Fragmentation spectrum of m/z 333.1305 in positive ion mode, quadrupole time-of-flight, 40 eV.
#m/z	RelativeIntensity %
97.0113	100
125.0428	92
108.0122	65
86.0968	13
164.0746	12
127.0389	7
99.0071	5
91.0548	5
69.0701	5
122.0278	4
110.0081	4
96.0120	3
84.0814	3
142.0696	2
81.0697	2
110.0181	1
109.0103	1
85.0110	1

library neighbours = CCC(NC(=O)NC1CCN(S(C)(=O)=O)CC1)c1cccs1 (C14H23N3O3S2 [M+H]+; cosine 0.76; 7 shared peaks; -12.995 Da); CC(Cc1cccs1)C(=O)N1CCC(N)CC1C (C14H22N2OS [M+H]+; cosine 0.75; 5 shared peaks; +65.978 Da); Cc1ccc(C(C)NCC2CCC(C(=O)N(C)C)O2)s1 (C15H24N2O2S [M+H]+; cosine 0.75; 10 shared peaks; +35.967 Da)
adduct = [M+H]+
neutral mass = 332.1228
candidate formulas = C12H24ClF2N2O2P (+0.1 ppm), C14H24N2O3S2 (+1.2 ppm), C11H25O9P (-1.2 ppm), C14H21FN2O4S (+7.9 ppm), C12H23F2O6P (+9.6 ppm); 70 CHNOPSFCl formulas within 10 ppm
formula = C14H24N2O3S2
diagnostic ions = 86.0968 = leucine/isoleucine immonium
smiles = CCC(C)C(NS(C)(=O)=O)C(=O)NC(C)Cc1cccs1
